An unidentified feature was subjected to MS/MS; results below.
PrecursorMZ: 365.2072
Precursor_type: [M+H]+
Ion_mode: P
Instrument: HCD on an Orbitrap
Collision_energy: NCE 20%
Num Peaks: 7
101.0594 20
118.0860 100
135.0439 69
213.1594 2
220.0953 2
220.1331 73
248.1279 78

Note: [M+H]+ assumed; M = 365.2072 - 1.0073 = 364.1999 Da.
Tolerance 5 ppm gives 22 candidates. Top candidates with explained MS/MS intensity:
C19H28N2O5 +0.3 ppm, 99%
C12H28N8O3S -1.6 ppm, 80%
C13H29N6O4P +3.1 ppm, 59%
C12H25FN8O4 +4.5 ppm, 80%
Preferred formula C19H28N2O5 -- +0.3 ppm, RDBE 7, strongest fragment support.
How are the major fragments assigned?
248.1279 C14H18NO3+, loss of C5H11NO2
220.1331 C13H18NO2+, loss of C6H11NO3
135.0439 C8H7O2+, loss of C11H22N2O3; methylenedioxybenzyl or methoxybenzoyl
118.0860 C5H12NO2+, loss of C14H17NO3
101.0594 C5H9O2+, loss of C14H20N2O3
Cleavage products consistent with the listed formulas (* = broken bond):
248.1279 *C(=O)C(CC(C)C)NC(=O)c1ccc(OC)cc1
220.1331 *C(CC(C)C)NC(=O)c1ccc(OC)cc1
135.0439 *C(=O)c1ccc(OC)cc1
118.0860 *NCCCC(=O)OC
Formula C19H28N2O5 - structure COC(=O)CCCNC(=O)C(CC(C)C)NC(=O)c1ccc(OC)cc1.
